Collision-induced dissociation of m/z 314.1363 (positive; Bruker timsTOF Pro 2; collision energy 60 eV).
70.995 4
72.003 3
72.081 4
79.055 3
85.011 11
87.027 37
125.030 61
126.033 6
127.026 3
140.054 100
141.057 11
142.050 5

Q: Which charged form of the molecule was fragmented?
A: [M+H]+
Q: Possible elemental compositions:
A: C11H24FN3O2S2 (-1.2 ppm), C14H23N3OS2 (+2.5 ppm), C11H16FN7O3 (-2.7 ppm), C9H15F4N7O (+5.1 ppm), C11H19N7O2S (-9.8 ppm); 37 CHNOPSFCl formulas within 10 ppm
Q: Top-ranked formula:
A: C14H23N3OS2
Q: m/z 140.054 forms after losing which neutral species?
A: C7H14N2OS
Q: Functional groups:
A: urea, thioether, thiazole
Q: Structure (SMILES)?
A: CCc1cnc(C(C)NC(=O)N2CCSC(C)(C)C2)s1
